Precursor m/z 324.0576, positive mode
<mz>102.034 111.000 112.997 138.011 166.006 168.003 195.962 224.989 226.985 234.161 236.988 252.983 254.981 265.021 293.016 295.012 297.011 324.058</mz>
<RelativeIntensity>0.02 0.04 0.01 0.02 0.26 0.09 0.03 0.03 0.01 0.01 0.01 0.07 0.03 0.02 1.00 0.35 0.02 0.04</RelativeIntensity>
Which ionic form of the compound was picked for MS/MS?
[M+H]+
Neutral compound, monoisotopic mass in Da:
323.0495
Candidate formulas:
C12H8ClF2N7 (+1.7 ppm), C14H14ClN3O2S (+2.5 ppm), C20H9N3S (-4.3 ppm), C10H20Cl2FNO3S (-6.7 ppm); 87 CHNOPSFCl formulas within 10 ppm
Which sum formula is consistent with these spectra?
C14H14ClN3O2S
Interpreted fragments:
293.016 C13H10ClN2O2S+; 252.983 C10H6ClN2O2S+; 224.989 C9H6ClN2OS+
Degree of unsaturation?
9
Functional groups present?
amide; thioether; benzene ring; pyrimidine; aryl chloride
Translate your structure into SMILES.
C=CCn1c(SCC(=O)NC)nc2ccc(Cl)cc2c1=O
Instrument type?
Bruker timsTOF Pro 2
Energy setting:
stepped 20/40/60 eV
Collision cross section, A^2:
170.0
